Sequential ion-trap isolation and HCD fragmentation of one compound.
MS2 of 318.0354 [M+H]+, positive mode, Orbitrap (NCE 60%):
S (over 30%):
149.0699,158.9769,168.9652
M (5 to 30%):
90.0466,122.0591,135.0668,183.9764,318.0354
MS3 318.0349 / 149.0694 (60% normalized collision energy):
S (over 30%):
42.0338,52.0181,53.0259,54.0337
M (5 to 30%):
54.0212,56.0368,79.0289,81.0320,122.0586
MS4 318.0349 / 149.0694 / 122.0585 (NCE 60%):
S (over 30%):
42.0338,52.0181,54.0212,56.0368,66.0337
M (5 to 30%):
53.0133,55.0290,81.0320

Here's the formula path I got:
C13H13BrN5+, minus C7H6Br gives C6H7N5+, minus CHN gives C5H6N4+
Q: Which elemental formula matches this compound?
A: C13H12BrN5
Q: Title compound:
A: N-[(4-bromophenyl)methyl]-3-methyl-[1,2,4]triazolo[4,3-b]pyridazin-6-amine
Q: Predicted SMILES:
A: Cc1nnc2ccc(NCc3ccc(Br)cc3)nn12
